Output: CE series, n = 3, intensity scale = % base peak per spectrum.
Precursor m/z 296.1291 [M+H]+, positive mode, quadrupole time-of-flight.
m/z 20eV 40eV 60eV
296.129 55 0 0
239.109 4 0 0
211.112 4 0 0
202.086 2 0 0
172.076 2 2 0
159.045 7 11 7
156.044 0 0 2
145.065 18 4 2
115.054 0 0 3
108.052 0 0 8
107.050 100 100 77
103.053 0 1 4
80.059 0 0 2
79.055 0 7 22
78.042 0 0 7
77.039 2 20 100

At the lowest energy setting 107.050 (C7H7O+) is the base peak; at the highest, 77.039 (C6H5+) is.
Note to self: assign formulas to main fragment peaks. 159.045 C10H7O2+; 107.050 C7H7O+; 79.055 C6H7+; 77.039 C6H5+. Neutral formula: C18H17NO3. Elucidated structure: Cc1c(C(=O)N(C)Cc2cccc(O)c2)oc2ccccc12.
